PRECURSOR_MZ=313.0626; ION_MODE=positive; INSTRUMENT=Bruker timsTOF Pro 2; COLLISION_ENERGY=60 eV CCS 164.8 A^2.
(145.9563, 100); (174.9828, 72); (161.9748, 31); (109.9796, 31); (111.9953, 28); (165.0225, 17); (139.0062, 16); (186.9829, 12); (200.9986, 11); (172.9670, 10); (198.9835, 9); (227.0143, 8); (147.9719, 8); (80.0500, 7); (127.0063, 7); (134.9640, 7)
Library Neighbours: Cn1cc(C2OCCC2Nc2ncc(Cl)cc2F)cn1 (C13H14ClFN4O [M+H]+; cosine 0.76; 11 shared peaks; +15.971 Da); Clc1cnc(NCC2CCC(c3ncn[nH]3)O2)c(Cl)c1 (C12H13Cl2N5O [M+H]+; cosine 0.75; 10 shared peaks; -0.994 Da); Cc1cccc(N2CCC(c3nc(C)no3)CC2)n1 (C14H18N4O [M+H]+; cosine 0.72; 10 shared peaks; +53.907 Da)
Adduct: [M+H]+
Formula: C13H14Cl2N4O
Smiles: Cc1noc(C2CCN(c3ncc(Cl)cc3Cl)CC2)n1
